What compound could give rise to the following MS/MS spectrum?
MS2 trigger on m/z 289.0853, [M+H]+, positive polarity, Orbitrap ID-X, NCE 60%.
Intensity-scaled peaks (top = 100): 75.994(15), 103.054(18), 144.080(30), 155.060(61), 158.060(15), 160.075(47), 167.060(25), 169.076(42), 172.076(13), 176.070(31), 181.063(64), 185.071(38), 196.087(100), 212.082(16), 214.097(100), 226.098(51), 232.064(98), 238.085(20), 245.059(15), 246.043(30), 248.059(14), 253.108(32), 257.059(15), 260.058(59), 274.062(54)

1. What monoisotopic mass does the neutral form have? 288.0778
2. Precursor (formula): C14H14ClN4O+
3. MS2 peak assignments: 232.064 C12H11ClN3+; 196.087 C12H10N3+; 181.063 C11H7N3+
4. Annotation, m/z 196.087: C12H10N3+
5. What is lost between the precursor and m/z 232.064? C2H3NO
6. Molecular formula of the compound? C14H13ClN4O
7. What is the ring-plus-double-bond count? 10
8. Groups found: lactam, aniline nitrogen, benzene ring, pyrimidine, aryl chloride
9. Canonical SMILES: Cc1ccc2c(c1)C(=O)N(C)c1cnc(Cl)nc1N2C
